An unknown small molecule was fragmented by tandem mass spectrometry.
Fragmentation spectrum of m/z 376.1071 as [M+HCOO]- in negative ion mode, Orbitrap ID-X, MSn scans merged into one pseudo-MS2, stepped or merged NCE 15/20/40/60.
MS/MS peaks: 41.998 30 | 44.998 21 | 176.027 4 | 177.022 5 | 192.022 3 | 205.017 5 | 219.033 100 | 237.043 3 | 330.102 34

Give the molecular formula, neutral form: C17H18ClN3O2
Does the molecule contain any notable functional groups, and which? amide, benzene ring, pyrimidine, aryl chloride
Output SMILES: O=C(Cn1cnc(-c2ccc(Cl)cc2)cc1=O)NC1CCCC1
